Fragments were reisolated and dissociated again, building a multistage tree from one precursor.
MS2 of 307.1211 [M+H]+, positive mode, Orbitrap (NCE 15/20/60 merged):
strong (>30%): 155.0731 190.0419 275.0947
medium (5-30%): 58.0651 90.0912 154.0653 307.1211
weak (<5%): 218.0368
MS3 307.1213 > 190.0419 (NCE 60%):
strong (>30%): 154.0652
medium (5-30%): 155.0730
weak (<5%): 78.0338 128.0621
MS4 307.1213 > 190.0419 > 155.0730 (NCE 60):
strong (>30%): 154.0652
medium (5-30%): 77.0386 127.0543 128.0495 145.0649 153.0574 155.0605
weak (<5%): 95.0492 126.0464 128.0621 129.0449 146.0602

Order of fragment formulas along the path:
C16H20ClN2O2+ -(C5H11NO2)-> C11H9ClN+ -(Cl)-> C11H9N+
Formula: C16H19ClN2O2
Smiles: COCCCNC(=O)Cc1cccn1-c1cccc(Cl)c1
